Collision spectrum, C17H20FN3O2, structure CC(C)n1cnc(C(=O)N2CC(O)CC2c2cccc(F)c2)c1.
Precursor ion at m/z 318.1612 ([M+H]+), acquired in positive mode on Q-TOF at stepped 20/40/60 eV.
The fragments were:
95.0246; 81 / 137.0720; 100 / 155.0825; 5 / 196.1092; 54 / 300.1510; 22 / 318.1614; 28
Ion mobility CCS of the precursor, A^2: 173.0
